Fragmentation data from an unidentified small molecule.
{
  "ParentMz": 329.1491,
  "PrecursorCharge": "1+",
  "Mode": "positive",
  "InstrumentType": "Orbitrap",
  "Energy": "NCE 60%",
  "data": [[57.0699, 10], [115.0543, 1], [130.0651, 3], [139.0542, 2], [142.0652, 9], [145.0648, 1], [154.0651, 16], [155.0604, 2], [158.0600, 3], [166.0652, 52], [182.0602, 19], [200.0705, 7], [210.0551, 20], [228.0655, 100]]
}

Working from [M+H]+: M = 329.1491 - 1.0073 = 328.1418 Da.
At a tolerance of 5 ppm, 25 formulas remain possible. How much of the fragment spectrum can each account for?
C18H20N2O4 -1.5 ppm, 100%
C12H21N6O3P +1.7 ppm, 60%
C9H22FN6O4P -1.8 ppm, 99%
C10H22ClFN6O3 -2.3 ppm, 64%
C11H17FN8O3 +3.2 ppm, 92%
Result: C18H20N2O4 explains the most MS/MS signal at -1.5 ppm, RDBE 10.
Explained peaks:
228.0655 C13H10NO3+, loss of C5H11NO
210.0551 C13H8NO2+, loss of C5H13NO2
200.0705 C12H10NO2+, loss of C6H11NO2
182.0602 C12H8NO+, loss of C6H13NO3
154.0651 C11H8N+, loss of C7H13NO4
57.0699 C4H9+, loss of C14H12N2O4; butyl cation
Substructures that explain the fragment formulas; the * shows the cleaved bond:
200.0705 *c1cn(*)c(C(O)c2ccccc2)cc1=O
57.0699 *CC(C)C
Solution: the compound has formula C18H20N2O4 and SMILES c1c(C(O)c2ccccc2)n(C(=O)CC(C)C)cc(C(N)=O)c1=O.
Isomers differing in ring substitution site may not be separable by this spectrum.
